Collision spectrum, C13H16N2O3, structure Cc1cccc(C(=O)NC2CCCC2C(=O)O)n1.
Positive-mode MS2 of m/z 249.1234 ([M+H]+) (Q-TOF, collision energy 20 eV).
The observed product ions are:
- LARGE [>30%]: 95.050; 231.114
- MEDIUM [5-30%]: 249.123; 137.072
- SMALL [<5%]: 119.061; 92.050; 120.046
CCS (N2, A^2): 155.9
